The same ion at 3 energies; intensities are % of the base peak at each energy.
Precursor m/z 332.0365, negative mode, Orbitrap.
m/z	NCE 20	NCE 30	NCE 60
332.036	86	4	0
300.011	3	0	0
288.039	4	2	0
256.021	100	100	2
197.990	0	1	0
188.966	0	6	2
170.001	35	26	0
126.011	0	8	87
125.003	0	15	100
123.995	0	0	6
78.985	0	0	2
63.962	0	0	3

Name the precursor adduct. [M-H]-
Write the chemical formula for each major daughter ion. 256.021 C11H11ClNO2S-; 170.001 C7H5ClNO2-; 126.011 C6H5ClN-
Based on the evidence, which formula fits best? C13H16ClNO5S
Structure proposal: COC(CS(=O)(=O)Nc1ccc(Cl)cc1C(=O)O)C1CC1
